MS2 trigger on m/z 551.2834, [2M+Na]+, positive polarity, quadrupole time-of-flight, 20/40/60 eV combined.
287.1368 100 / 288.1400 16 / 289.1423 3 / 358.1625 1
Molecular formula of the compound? C14H20N2O3. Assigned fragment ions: 287.1368 C14H20N2NaO3+. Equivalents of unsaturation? 6.
